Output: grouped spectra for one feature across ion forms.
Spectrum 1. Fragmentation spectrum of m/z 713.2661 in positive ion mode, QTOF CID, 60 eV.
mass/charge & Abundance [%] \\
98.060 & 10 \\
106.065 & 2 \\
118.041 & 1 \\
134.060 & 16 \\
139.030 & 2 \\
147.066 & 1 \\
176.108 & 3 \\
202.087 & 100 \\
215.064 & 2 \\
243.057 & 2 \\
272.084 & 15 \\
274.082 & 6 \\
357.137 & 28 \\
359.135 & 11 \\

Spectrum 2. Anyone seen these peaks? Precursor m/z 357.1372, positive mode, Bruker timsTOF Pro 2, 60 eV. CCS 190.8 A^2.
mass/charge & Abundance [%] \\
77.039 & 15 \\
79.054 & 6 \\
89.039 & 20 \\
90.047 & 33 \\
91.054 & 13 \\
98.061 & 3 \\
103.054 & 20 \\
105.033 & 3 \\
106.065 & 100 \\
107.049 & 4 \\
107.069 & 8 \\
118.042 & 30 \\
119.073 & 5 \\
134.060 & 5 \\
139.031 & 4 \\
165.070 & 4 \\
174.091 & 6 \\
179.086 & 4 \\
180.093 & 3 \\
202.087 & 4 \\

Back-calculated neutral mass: 356.1294 from 713.2661 as [2M+H]+; 356.1299 from 357.1372 as [M+H]+.
Elemental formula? C20H21ClN2O2. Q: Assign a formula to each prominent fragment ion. from the [2M+H]+ precursor, 357.137 C20H22ClN2O2+, 272.084 C16H15ClNO+, 202.087 C12H12NO2+, 134.060 C8H8NO+, 98.060 C5H8NO+. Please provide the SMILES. C(Cc1cccc(Cl)c1)NC(=O)c1ccc(CN2CCCC2=O)cc1.
